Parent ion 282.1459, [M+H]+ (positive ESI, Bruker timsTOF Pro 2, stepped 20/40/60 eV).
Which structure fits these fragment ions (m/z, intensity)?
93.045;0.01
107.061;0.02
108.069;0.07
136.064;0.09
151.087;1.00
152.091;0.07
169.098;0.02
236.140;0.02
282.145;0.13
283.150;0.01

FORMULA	C13H19N3O4
SMILES	CC(C)c1cc(C(=O)N2CCOC(C(=O)O)C2)nn1C
